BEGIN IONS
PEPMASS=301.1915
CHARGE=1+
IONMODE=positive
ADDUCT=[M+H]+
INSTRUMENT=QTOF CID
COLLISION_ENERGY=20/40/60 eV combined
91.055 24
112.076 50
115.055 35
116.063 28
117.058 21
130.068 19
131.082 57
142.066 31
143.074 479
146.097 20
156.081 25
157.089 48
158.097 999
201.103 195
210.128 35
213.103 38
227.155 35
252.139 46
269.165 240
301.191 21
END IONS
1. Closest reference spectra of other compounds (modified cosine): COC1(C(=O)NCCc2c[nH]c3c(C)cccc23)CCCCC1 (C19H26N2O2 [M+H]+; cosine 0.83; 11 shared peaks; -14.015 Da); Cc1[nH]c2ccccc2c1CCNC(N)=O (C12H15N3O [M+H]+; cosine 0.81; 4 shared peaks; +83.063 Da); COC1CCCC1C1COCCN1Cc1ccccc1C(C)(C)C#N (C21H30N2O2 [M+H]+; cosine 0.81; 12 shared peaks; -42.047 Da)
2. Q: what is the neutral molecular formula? C18H24N2O2
3. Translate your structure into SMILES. COC1(CC(=O)NCCc2c[nH]c3c(C)cccc23)CCC1
4. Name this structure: 2-(1-methoxycyclobutyl)-N-[2-(7-methyl-1H-indol-3-yl)ethyl]acetamide
